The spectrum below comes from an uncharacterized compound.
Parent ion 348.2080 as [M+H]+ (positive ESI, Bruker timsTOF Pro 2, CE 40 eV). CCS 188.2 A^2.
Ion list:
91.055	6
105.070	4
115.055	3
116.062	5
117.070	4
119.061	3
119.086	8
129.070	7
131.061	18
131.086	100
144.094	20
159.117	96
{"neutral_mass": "347.1998", "precursor_ion": "C22H26N3O+", "formula": "C22H25N3O", "groups": "amide; benzene ring; imidazole", "smiles": "Cc1cc(C)cc(C2(C(=O)N(C)Cc3nc4ccccc4[nH]3)CCC2)c1"}
